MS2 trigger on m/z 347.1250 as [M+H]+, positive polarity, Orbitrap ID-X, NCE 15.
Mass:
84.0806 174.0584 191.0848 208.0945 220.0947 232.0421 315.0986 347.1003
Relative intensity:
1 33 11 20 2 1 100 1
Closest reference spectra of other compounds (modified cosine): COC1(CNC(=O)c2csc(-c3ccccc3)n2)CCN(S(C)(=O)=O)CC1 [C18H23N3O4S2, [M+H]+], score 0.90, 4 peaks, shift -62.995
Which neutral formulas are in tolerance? C12H21F3N2O4S (+0.9 ppm), C15H18ClF3N4 (+1.5 ppm), C17H18N2O6 (+3.6 ppm); 42 CHNOPSFCl formulas within 5 ppm
Candidate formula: C12H21F3N2O4S
Major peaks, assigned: 315.0986 C11H18F3N2O3S+, 208.0945 C9H13F3NO+, 174.0584 C7H12NO2S+
What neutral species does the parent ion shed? CH4O (methanol) to 315.0986
Output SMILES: COC1(CNC(=O)CCC(F)(F)F)CCN(S(C)(=O)=O)CC1
